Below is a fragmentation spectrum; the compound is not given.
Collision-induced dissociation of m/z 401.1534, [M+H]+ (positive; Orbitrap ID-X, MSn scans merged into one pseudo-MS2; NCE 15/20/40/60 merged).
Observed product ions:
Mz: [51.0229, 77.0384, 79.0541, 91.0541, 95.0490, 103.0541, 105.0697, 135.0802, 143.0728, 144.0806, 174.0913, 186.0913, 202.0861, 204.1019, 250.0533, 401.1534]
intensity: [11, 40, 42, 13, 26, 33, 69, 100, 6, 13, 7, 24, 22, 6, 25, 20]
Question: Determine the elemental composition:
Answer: C21H24N2O4S
Question: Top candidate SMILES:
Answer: COc1ccccc1CCNS(=O)(=O)c1cc2c3c(c1)CCC(=O)N3CCC2
